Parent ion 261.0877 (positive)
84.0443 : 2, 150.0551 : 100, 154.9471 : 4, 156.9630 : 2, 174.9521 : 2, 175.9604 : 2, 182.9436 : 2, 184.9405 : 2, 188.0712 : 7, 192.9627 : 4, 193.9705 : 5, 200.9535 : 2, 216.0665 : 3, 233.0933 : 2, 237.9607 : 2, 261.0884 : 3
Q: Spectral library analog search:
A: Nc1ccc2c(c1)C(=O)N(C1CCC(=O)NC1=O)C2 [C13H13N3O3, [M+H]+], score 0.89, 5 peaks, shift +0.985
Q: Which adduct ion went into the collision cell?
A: [M+H]+
Q: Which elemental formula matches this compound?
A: C13H12N2O4
Q: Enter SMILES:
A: O=C1c2ccc(O)cc2CN1C1CCC(=O)NC1=O
Q: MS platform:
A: Orbitrap ID-X
Q: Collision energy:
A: NCE 20%
